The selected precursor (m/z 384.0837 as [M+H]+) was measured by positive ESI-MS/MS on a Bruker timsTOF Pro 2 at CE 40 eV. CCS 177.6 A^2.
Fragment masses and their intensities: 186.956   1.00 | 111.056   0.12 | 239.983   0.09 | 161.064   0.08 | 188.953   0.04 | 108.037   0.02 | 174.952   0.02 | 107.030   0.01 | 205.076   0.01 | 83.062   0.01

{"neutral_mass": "383.0757", "fragments": "239.983 C10H8BrFN+; 186.956 C7H5BrF+", "formula": "C15H19BrFN5O", "rdbe": "8", "smiles": "CC(C)N(Cc1cc(Br)ccc1F)C(=O)c1cn(CCN)nn1", "name": "1-(2-aminoethyl)-N-[(5-bromo-2-fluorophenyl)methyl]-N-(propan-2-yl)-1H-1,2,3-triazole-4-carboxamide"}
